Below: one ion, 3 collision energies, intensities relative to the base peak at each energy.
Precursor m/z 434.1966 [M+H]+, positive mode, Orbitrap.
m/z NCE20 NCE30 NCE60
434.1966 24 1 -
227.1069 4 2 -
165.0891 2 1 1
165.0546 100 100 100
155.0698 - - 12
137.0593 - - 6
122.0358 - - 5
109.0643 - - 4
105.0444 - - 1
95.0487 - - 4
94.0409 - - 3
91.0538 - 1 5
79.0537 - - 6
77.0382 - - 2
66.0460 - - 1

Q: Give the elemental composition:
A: C26H27NO5
Q: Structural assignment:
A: COc1ccc(C(=O)N2CCc3cc(OC)c(OC)cc3C2c2ccccc2)cc1OC
